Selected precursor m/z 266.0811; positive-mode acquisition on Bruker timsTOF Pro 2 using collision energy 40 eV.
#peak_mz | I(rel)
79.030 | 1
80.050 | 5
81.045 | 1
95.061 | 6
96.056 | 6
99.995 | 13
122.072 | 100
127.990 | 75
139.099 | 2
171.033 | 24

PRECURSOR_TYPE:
[M+H]+
Q: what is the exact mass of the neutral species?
265.0730
Possible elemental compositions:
C16H11NO3 (-0.3 ppm), C11H12ClN5O (+3.0 ppm), C10H17Cl2N3O (-3.9 ppm), C14H10F3NO (+9.0 ppm); 27 CHNOPSFCl formulas within 10 ppm
Candidate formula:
C11H12ClN5O
Index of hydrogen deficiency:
8
Which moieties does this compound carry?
amide; pyrimidine; aryl chloride
Molecular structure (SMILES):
O=C(NCCNc1ncccn1)c1cc(Cl)c[nH]1
